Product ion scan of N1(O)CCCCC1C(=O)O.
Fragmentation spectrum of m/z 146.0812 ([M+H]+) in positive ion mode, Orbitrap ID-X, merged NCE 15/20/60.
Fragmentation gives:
(100.076 1.00)|(128.071 0.69)|(55.054 0.64)|(110.060 0.63)|(146.081 0.61)|(70.065 0.55)|(82.065 0.40)|(68.049 0.05)|
(54.034 0.05)|(53.038 0.04)|(83.073 0.04)
